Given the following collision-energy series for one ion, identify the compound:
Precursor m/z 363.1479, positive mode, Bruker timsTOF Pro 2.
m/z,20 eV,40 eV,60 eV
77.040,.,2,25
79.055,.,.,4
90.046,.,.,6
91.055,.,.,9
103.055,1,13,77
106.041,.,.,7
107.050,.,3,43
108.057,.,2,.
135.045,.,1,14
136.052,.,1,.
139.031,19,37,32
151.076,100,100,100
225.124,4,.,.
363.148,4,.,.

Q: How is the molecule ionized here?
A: [M+H]+
Q: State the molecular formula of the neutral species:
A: C19H23ClN2O3
Q: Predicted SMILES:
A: COc1ccc(CNC(=O)CNC(C)c2ccccc2Cl)cc1OC
